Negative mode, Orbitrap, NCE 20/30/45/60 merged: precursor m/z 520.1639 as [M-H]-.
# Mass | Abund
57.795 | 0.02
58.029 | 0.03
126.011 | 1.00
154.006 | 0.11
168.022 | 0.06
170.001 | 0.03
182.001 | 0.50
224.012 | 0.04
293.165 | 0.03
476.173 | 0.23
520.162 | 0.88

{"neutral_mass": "521.1717", "precursor_ion": "C28H27ClN3O5-", "fragments": "476.173 C27H27ClN3O3-, 182.001 C8H5ClNO2-, 168.022 C8H7ClNO-, 154.006 C7H5ClNO-, 126.011 C6H5ClN-", "neutral_losses": "CO2 (carbon dioxide) to 476.173", "formula": "C28H28ClN3O5", "rdbe": "16", "groups": "carboxylic acid, amide, tertiary amine, benzene ring, piperazine, aryl chloride", "smiles": "N1(C(c2ccccc2)c2ccccc2)CCN(C(=O)COCC(=O)Nc2ccc(Cl)cc2C(=O)O)CC1"}
